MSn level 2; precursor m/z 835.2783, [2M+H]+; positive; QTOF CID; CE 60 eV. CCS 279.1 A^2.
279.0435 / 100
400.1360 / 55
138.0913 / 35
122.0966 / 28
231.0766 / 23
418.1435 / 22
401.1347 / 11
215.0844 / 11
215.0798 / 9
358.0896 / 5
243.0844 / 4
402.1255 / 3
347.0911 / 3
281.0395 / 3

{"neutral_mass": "417.1358", "formula": "C20H23N3O5S", "rdbe": "11", "smiles": "Cc1nc(C)c(C(=O)Nc2ccc(S(=O)(=O)N3CC4CC5CC4C3C5O)cc2)o1", "name": "N-[4-({2-hydroxy-4-azatricyclo[4.2.1.0,3,7]nonan-4-yl}sulfonyl)phenyl]-2,4-dimethyl-1,3-oxazole-5-carboxamide"}
